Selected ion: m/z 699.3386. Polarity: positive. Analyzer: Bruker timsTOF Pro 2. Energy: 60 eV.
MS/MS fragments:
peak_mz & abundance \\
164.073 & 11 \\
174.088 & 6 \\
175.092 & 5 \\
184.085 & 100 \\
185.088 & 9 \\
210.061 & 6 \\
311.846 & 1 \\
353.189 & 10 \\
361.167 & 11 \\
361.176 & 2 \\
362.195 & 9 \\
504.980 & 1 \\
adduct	[2M+Na]+
neutral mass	338.1743
formula	C19H22N4O2
precursor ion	C38H44N8NaO4+
fragments	184.085 C9H11N3Na+, 164.073 C9H10NO2+
smiles	COCc1ccccc1CNC(=O)NCCc1cn2ccccc2n1
